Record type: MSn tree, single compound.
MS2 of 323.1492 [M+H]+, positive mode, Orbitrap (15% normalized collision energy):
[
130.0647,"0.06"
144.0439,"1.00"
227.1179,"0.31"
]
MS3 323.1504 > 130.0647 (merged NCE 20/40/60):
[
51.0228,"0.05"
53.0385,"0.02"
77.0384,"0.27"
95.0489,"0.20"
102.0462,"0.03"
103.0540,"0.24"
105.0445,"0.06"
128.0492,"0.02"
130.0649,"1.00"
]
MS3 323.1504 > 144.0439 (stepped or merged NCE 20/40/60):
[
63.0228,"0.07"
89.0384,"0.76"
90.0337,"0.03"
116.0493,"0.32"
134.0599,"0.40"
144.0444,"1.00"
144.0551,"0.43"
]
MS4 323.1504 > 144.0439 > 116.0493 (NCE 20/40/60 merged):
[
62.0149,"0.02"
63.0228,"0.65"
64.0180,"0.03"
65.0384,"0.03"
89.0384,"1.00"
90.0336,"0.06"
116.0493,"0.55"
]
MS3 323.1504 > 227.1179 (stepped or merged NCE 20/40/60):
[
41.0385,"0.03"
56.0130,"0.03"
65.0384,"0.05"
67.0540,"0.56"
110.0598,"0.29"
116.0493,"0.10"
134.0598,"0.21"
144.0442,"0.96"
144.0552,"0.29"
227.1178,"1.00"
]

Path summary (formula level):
C18H19N4O2+ -(C9H13N3O)-> C9H6NO+ -(CO)-> C8H6N+
C18H19N4O2+ -(C4H4N2O)-> C14H15N2O+
FORMULA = C18H18N4O2
SMILES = O=C(c1ccc2[nH]ccc2c1)N1CCC(Oc2cccnn2)CC1
